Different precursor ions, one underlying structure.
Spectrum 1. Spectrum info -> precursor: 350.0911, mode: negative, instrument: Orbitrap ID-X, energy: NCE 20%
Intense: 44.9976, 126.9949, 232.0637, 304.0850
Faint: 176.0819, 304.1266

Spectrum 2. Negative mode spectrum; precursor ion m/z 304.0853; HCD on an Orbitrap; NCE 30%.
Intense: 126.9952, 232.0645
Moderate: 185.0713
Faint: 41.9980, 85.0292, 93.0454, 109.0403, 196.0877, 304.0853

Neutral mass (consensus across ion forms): 305.0929 from 350.0911 as [M+HCOO]-; 305.0926 from 304.0853 as [M-H]-
Which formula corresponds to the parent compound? C15H16ClN3O2. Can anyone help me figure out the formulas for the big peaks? from the [M-H]- precursor, 232.0645 C12H11ClN3-; 126.9952 C6H4ClO-. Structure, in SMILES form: Cc1cc(CNC(=O)C(C)Oc2cccc(Cl)c2)ncn1.
